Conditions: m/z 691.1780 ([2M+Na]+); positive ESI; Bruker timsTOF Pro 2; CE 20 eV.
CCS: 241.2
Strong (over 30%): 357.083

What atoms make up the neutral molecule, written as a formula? C14H14F4N2O3.
